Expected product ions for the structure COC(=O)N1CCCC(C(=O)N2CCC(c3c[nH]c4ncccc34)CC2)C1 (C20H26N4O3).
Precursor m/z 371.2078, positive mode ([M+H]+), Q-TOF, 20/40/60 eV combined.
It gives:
Tall (30-100%):
200.082 [C11H10N3O+]; 228.114 [C13H14N3O+]; 339.182 [C19H23N4O2+]; 371.209 [C20H27N4O3+]
Medium (5-30%):
131.061 [C8H7N2+]; 142.087 [C7H12NO2+]; 144.069 [C9H8N2+]; 157.076 [C10H9N2+]; 171.092 [C11H11N2+]; 183.092 [C12H11N2+]; 185.108 [C12H13N2+]; 202.134 [C12H16N3+]
Ion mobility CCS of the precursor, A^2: 182.4
